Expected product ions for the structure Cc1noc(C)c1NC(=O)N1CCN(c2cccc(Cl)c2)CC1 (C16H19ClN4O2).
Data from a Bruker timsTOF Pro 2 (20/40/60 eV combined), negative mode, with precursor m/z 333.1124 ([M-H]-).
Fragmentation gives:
* 98.0255 / 437
* 138.0435 / 601
* 152.0270 / 86
* 195.0701 / 999
* 250.0762 / 155
* 291.1030 / 105
* 292.0877 / 302
* 333.1137 / 402
